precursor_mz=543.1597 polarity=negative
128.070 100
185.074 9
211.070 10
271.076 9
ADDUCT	[2M-H]-
NEUTRAL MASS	272.0831
FORMULA	C11H16N2O4S
PRECURSOR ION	C22H31N4O8S2-
SMILES	CC1(C(=O)O)CCCN1C(=O)CN1CSCC1=O
INSTRUMENT	Bruker timsTOF Pro 2
COLLISION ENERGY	60 eV
CCS	216.1
